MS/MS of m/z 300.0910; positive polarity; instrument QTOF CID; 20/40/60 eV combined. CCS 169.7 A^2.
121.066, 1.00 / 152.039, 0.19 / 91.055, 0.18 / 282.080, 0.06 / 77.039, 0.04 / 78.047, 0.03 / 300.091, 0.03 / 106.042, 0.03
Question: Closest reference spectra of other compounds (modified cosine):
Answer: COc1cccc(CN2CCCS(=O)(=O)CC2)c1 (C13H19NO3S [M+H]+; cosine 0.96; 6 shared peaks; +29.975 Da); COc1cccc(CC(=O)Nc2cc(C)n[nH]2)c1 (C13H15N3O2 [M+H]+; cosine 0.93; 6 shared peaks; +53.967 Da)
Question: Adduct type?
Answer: [M+H]+
Question: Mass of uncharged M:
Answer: 299.0827
Question: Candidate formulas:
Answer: C8H12F3N5O4 (-1.4 ppm), C14H19ClNO2P (-1.6 ppm), C13H17NO5S (+3.3 ppm); 35 CHNOPSFCl formulas within 10 ppm
Question: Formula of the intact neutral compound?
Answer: C13H17NO5S
Question: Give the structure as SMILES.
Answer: O=S1(=O)CC(O)C(NC(=O)Cc2cccc(OC)c2)C1
